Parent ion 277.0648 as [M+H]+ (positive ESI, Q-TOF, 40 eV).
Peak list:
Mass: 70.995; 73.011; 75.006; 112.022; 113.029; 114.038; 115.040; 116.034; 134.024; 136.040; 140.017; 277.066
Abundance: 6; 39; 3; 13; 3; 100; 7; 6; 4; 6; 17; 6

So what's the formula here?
C13H12N2O3S
Give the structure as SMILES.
s1c(C)nc(C)c1C(=O)Nc1ccc2c(c1)OCO2
